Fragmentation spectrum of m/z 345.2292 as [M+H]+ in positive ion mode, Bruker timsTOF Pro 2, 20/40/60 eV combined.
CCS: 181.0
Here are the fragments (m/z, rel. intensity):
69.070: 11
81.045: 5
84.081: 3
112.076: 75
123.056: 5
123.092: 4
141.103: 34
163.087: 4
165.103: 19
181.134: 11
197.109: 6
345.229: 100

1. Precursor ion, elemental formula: C19H29N4O2+
2. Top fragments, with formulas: 197.109 C13H13N2+, 181.134 C10H17N2O+, 165.103 C9H13N2O+, 141.103 C7H13N2O+, 123.056 C6H7N2O+, 112.076 C6H10NO+, 81.045 C4H5N2+, 69.070 C5H9+
3. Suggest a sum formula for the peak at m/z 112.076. C6H10NO+
4. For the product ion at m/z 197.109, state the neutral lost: C6H16N2O2
5. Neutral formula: C19H28N4O2
6. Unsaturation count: 8
7. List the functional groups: lactam; tertiary amine; aniline nitrogen; pyridine; pyrrolidine
8. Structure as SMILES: O=C1NCCC1CCN1CCC(Oc2cccnc2N2CCCC2)C1
